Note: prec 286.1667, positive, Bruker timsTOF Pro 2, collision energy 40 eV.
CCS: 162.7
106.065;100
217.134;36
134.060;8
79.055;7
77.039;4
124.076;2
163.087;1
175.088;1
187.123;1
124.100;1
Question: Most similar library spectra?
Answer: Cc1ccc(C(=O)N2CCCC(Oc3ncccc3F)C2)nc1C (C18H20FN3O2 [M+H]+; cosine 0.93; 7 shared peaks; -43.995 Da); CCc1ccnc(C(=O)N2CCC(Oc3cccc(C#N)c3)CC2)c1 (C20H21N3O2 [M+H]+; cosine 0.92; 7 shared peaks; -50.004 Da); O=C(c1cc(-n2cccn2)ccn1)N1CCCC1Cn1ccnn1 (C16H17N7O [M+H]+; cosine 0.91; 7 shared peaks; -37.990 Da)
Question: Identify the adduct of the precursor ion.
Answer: [M+H]+
Question: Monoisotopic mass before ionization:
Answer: 285.1590
Question: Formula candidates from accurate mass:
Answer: C15H19N5O (+1.6 ppm), C15H27NS2 (+3.3 ppm), C10H19F4N5 (+6.2 ppm), C9H24ClN5O3 (+9.3 ppm); 15 CHNOPSFCl formulas within 10 ppm
Question: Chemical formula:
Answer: C15H19N5O
Question: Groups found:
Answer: amide; pyridine; pyrrolidine
Question: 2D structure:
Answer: n1ccn(CC2CCCN2C(=O)c2cc(CC)ccn2)n1
